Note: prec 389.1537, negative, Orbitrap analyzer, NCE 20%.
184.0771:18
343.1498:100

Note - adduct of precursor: [M+HCOO]-
From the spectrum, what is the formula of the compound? C19H24N2O2S
Key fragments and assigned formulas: 343.1498 C19H23N2O2S-; 184.0771 C12H10NO-
Putative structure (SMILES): CC(C)OCCCNC(=S)Nc1ccc(Oc2ccccc2)cc1
